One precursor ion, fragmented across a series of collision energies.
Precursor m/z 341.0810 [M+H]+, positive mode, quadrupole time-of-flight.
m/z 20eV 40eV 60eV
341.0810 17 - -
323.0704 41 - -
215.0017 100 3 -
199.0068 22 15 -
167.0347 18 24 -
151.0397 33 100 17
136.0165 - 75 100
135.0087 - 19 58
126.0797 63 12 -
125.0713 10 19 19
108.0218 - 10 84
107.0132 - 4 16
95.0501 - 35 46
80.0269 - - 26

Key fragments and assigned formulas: 323.0704 C14H15N2O5S+, 215.0017 C8H7O5S+, 199.0068 C8H7O4S+, 151.0397 C8H7O3+, 135.0087 C7H3O3+, 126.0797 C6H10N2O+, 125.0713 C6H9N2O+, 108.0218 C6H4O2+
Top-ranked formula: C14H16N2O6S
In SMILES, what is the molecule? CCc1noc(C)c1NS(=O)(=O)c1ccc(OC)c(C(=O)O)c1
